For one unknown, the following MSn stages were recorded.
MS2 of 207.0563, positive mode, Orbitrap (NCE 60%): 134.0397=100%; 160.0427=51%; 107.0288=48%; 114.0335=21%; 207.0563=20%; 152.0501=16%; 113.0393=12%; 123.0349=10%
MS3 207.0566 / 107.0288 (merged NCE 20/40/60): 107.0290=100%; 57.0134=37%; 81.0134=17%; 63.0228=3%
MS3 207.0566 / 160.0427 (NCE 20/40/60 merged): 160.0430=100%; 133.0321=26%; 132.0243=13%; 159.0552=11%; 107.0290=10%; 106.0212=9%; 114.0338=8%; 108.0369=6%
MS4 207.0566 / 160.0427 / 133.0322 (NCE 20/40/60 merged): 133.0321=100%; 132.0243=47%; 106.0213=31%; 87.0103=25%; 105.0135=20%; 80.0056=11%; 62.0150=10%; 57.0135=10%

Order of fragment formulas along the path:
C10H8FN2O2+, minus CH3O2 gives C9H5FN2+, minus CHN gives C8H4FN+
Adduct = [M+H]+
Formula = C10H7FN2O2
Smiles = n1c(C(=O)O)ccn1-c1cccc(F)c1
